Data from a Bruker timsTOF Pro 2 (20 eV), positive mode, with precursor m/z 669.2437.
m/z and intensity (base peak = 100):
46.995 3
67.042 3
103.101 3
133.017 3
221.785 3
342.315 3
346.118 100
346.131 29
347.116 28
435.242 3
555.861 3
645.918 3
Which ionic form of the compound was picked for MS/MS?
[2M+Na]+
Molecular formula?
C18H17N3O3
What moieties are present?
amide; lactam; benzene ring
Compound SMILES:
CC(=O)NCc1ccc(C(=O)Nc2ccc3c(c2)C(=O)NC3)cc1
